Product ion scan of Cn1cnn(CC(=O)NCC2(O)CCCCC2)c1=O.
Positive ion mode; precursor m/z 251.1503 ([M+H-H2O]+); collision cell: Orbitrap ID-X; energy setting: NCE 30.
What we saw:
[
67.0540 = 7 C5H7+
95.0853 = 68 C7H11+
112.0503 = 100 C4H6N3O+
140.0454 = 26 C5H6N3O2+
157.0720 = 34 C5H9N4O2+
]
